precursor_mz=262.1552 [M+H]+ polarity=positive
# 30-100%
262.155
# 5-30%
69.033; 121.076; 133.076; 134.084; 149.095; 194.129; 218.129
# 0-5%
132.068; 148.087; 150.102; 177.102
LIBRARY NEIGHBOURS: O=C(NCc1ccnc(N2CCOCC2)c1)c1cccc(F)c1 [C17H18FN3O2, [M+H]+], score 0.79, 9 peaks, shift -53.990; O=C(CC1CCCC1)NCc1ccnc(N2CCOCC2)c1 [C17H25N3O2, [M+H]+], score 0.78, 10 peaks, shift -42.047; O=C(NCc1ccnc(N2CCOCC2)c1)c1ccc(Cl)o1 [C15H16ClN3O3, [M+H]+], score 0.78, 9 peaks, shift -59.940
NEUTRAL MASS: 261.1477
FORMULA: C14H19N3O2
PRECURSOR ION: C14H20N3O2+
FRAGMENTS: 218.129 C12H16N3O+; 194.129 C10H16N3O+; 134.084 C8H10N2+; 121.076 C7H9N2+; 69.033 C4H5O+
GROUPS: amide; pyridine; morpholine
SMILES: O=C(NCc1ccnc(N2CCOCC2)c1)C1CC1
INSTRUMENT: Orbitrap ID-X, MSn scans merged into one pseudo-MS2
COLLISION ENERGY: stepped or merged NCE 20/40/45/60
